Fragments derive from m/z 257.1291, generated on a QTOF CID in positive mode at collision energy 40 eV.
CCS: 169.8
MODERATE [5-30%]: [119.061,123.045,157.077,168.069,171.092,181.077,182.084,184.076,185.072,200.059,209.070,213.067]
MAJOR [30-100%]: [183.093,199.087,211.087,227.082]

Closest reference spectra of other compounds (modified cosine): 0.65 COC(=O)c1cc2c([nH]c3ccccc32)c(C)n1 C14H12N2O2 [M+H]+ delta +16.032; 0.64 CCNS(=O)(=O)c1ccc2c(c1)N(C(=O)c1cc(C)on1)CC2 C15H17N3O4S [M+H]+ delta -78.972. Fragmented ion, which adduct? [M+H]+. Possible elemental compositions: C12H17FN2O3 (-1.9 ppm), C15H16N2O2 (+2.5 ppm), C7H21ClN6S (-7.3 ppm); 18 CHNOPSFCl formulas within 10 ppm. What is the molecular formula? C15H16N2O2. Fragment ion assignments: 227.082 C13H11N2O2+, 211.087 C13H11N2O+, 199.087 C12H11N2O+, 185.072 C11H9N2O+, 183.093 C12H11N2+. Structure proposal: CCOc1cc(C=C(C)c2cnccn2)ccc1O. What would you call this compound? 2-ethoxy-4-[2-(pyrazin-2-yl)prop-1-en-1-yl]phenol.
